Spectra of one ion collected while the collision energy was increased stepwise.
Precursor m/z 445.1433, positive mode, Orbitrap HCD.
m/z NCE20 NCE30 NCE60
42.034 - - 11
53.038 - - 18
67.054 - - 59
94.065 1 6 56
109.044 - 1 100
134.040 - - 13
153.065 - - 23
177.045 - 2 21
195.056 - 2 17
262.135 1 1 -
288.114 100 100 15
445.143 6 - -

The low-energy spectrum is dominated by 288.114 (C15H15FN3O2+), the high-energy spectrum by 109.044 (C7H6F+).
ADDUCT: [M+H]+
FORMULA: C22H22ClFN4O3
SMILES: COc1ccc(Cl)cc1NC(=O)N1CCCC(c2nnc(Cc3ccc(F)cc3)o2)C1
